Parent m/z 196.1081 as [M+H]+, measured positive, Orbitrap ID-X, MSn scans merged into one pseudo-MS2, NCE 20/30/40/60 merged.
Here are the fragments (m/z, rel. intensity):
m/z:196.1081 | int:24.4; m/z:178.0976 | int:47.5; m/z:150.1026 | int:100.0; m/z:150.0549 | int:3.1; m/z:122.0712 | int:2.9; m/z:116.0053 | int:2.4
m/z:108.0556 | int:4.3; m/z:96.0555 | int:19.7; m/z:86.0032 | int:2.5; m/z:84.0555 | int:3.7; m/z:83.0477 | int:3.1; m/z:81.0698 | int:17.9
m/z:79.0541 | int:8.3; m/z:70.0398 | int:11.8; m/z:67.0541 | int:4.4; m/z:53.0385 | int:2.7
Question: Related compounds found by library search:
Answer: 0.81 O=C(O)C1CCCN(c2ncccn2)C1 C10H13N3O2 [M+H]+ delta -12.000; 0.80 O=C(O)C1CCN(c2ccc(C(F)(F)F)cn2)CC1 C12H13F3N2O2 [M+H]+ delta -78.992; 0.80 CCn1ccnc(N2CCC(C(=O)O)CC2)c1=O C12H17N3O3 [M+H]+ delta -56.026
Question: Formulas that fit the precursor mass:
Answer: C9H13N3O2 (+0.2 ppm)
Question: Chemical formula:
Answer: C9H13N3O2
Question: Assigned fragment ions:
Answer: 178.0976 C9H12N3O+, 150.1026 C8H12N3+, 96.0555 C4H6N3+
Question: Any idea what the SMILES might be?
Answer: O=C(O)C1CCC(c2ncn[nH]2)CC1
